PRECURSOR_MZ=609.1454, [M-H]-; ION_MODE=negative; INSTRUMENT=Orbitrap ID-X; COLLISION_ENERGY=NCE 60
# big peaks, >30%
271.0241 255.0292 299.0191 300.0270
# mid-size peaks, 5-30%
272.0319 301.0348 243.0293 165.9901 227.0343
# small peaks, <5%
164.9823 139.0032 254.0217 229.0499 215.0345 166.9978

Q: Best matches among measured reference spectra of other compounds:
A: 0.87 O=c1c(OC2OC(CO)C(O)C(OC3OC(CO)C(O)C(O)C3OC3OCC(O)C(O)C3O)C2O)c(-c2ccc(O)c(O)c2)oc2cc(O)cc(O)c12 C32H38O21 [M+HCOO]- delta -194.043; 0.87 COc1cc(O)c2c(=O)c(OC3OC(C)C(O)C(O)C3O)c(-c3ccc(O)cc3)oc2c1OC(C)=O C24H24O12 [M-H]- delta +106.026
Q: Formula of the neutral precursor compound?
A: C27H30O16
Q: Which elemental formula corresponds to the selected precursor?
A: C27H29O16-
Q: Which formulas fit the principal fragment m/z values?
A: 301.0348 C15H9O7-; 300.0270 C15H8O7-; 299.0191 C15H7O7-; 272.0319 C14H8O6-; 271.0241 C14H7O6-; 255.0292 C14H7O5-
Q: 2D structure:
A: CC1OC(Oc2cc(O)c3c(=O)c(OC4OC(CO)C(O)C(O)C4O)c(-c4ccc(O)cc4)oc3c2O)C(O)C(O)C1O
Q: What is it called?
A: Sinocrassoside C1
